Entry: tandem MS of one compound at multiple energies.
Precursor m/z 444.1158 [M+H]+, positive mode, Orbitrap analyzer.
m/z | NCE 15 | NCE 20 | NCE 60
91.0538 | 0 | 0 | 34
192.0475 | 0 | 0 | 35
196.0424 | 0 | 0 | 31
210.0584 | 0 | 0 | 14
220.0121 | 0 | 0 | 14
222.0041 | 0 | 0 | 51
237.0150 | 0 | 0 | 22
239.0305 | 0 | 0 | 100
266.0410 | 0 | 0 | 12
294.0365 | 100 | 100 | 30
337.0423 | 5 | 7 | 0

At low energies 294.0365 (C12H12N3O2S2+) dominates the spectrum; 239.0305 (C10H11N2OS2+) does so at high energies.
Assign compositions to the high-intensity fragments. 294.0365 C12H12N3O2S2+, 266.0410 C11H12N3OS2+, 239.0305 C10H11N2OS2+, 237.0150 C10H9N2OS2+, 222.0041 C10H8NOS2+, 220.0121 C10H8N2S2+, 91.0538 C7H7+. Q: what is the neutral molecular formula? C20H21N5O3S2. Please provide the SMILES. c1ccc(CNC(=O)NC(=O)CSc2nc3sc4c(c3c(=O)n2N)CCCC4)cc1. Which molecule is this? N-{[(3-amino-4-oxo-3,4,5,6,7,8-hexahydro[1]benzothieno[2,3-d]pyrimidin-2-yl)sulfanyl]acetyl}-N'-benzylurea.
